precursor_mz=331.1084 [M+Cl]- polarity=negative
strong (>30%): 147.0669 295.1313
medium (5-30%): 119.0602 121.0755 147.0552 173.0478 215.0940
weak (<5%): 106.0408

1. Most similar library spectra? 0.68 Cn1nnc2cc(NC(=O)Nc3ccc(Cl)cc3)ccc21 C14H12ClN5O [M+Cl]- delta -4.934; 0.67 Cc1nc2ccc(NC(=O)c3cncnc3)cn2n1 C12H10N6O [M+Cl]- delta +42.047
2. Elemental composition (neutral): C15H16N6O
3. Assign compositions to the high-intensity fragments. 147.0669 C7H7N4-; 147.0552 C8H7N2O-; 121.0755 C7H9N2-; 119.0602 C7H7N2-; 106.0408 C5H4N3-
4. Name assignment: N-{3-methyl-1H-pyrazolo[3,4-b]pyridin-5-yl}-5H,6H,7H,8H-imidazo[1,5-a]pyridine-7-carboxamide
5. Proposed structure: N(C(=O)C1CCn2cncc2C1)c1cnc2n[nH]c(C)c2c1
6. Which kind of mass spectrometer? Bruker timsTOF Pro 2
7. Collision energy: 40 eV
8. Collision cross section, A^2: 252.6
